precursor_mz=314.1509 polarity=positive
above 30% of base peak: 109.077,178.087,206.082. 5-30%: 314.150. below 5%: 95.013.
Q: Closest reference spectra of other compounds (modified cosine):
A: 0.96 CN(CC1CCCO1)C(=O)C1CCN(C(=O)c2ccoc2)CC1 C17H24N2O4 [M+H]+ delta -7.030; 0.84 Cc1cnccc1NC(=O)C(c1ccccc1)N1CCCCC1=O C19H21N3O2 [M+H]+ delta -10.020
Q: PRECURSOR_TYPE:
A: [M+H]+
Q: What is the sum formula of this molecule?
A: C17H19N3O3
Q: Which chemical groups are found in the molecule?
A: amide; pyridine; piperidine; furan
Q: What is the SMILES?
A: Cc1cc(NC(=O)C2CCCCN2C(=O)c2ccco2)ccn1
Q: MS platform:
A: Bruker timsTOF Pro 2
Q: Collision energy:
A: 20 eV
Q: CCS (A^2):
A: 176.9
